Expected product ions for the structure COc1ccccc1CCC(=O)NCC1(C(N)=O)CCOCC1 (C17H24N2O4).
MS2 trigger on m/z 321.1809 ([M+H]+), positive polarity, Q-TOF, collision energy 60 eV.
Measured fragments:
abundant (over 30%): 121.0653 / 91.0547
less abundant (5 to 30%): 135.0810 / 105.0702 / 103.0547 / 93.0704 / 79.0551 / 77.0395
